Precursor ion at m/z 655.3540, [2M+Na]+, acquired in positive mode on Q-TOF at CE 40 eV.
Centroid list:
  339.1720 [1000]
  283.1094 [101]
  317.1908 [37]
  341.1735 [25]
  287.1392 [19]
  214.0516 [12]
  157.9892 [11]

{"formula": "C15H28N2O3S", "precursor_ion": "C30H56N4NaO6S2+", "smiles": "CC(C)(C)S(=O)(=O)CCNC(=O)N1CCC2CCCCC21"}
